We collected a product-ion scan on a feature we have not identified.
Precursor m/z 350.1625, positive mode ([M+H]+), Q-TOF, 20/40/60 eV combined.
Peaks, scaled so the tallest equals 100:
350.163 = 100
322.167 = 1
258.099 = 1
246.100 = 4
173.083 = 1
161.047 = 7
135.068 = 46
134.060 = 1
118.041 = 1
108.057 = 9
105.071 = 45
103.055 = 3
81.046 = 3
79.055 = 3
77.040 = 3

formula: C19H19N5O2
smiles: Cc1ccc(CN2C(=O)CCC2C(=O)Nc2ccc3ncnn3c2)cc1
